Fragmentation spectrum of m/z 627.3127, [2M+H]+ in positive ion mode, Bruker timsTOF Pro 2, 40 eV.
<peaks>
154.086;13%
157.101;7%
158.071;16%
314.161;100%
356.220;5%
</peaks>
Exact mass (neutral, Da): 313.1539
Composition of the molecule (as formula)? C16H19N5O2
Precursor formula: C32H39N10O4+
What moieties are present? amide, lactam, nitrile, pyridine
Proposed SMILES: CN(C)C(=O)C1CC(=O)N(C2CN(c3ccncc3C#N)C2)C1
